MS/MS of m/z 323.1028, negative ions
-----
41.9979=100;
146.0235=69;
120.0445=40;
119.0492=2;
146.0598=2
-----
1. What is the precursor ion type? [M-H]-
2. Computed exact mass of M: 324.1110
3. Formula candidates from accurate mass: C13H17ClN6O2 (-0.2 ppm), C12H25N2O2PS2 (+1.8 ppm), C18H16N2O4 (-2.9 ppm); 32 CHNOPSFCl formulas within 5 ppm
4. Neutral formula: C18H16N2O4
5. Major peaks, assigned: 146.0235 C8H4NO2-, 120.0445 C7H6NO-, 41.9979 CNO-
6. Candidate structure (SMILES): O=C1c2ccccc2C(O)N1CCN1C(=O)c2ccccc2C1O
7. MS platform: Orbitrap ID-X
8. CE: 60% (normalized)
